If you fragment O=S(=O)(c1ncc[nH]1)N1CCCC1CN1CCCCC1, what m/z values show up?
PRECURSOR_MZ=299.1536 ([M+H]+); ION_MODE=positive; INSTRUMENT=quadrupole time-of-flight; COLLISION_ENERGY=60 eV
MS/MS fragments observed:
+++ > 30 % at m/z 82.066 [C5H8N+] 83.073 [C5H9N+] 84.081 [C5H10N+] 98.097 [C6H12N+] 130.992 [C3H3N2O2S+].
++ 5–30 % at m/z 96.081 [C6H10N+] 114.997 [C3H3N2OS+] 124.113 [C8H14N+].
CCS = 161.5
